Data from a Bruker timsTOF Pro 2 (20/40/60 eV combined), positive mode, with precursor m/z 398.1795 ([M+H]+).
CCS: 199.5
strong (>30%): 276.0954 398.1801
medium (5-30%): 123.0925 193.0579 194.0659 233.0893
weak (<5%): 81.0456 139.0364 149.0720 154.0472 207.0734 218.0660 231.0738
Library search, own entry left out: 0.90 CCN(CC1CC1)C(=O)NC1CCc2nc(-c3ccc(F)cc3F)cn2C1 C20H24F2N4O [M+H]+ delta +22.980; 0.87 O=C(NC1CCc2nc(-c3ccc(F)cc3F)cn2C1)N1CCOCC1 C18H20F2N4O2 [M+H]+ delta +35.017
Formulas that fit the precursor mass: C20H28FNO4S (-0.2 ppm), C21H21F2N5O (+2.0 ppm), C17H29F2NO5S (-3.1 ppm), C12H24F5N5O4 (-6.6 ppm), C13H28ClF4N5S (+8.1 ppm); 92 CHNOPSFCl formulas within 10 ppm
Anyone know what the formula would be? C21H21F2N5O
What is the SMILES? O=C(NC1CCc2nc(-c3ccc(F)cc3F)cn2C1)c1ncc2n1CCCC2
